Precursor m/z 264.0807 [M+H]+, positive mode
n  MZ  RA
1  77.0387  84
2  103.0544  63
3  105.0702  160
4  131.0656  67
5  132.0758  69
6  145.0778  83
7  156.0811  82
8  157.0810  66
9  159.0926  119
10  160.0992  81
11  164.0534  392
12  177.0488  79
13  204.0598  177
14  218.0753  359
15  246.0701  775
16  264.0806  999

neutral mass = 263.0728
formula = C12H13N3O2S
fragments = 246.0701 C12H12N3OS+; 218.0753 C11H12N3S+; 204.0598 C10H10N3S+; 105.0702 C8H9+; 103.0544 C8H7+; 77.0387 C6H5+
diagnostic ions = 77.0387 = phenyl
smiles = Cc1ccc(-n2cnnc2SCC(=O)O)cc1C
instrument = Bruker timsTOF Pro 2
collision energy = 20/40/60 eV combined
ccs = 158.3
